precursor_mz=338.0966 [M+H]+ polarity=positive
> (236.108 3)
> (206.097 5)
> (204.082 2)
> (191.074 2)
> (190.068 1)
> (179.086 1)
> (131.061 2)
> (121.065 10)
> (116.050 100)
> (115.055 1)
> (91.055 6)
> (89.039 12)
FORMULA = C18H15N3O2S
SMILES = COc1ccccc1Cc1nnc(SCc2cccc(C#N)c2)o1
NAME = 3-[({5-[(2-methoxyphenyl)methyl]-1,3,4-oxadiazol-2-yl}sulfanyl)methyl]benzonitrile
INSTRUMENT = Bruker timsTOF Pro 2
COLLISION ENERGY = 40 eV
CCS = 176.2
